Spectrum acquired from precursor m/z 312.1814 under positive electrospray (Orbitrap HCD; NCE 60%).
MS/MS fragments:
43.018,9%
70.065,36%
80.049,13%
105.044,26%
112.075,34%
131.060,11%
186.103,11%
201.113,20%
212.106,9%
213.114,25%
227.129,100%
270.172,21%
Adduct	[M+H]+
Formula	C17H21N5O
Name	1-{4-[6-ethyl-2-(pyridin-4-yl)pyrimidin-4-yl]piperazin-1-yl}ethan-1-one
Smiles	CCc1cc(N2CCN(C(C)=O)CC2)nc(-c2ccncc2)n1
